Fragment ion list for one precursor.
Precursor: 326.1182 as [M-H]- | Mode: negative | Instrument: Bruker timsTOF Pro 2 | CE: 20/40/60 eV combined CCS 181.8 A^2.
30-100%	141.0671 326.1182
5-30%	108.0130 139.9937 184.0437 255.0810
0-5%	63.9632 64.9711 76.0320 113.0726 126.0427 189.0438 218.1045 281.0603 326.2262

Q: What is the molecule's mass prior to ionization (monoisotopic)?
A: 327.1253
Q: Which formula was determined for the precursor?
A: C14H20N3O4S-
Q: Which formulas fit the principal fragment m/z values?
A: 184.0437 C8H10NO2S-; 141.0671 C6H9N2O2-; 108.0130 C2H6NO2S-
Q: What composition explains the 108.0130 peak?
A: C2H6NO2S-
Q: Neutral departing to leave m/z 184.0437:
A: C6H10N2O2
Q: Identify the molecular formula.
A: C14H21N3O4S
Q: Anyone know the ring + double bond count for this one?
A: 6
Q: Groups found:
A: amide, sulfonamide, benzene ring
Q: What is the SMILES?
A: C(C)NC(=O)C(C)NC(=O)c1ccc(S(=O)(=O)N(C)C)cc1
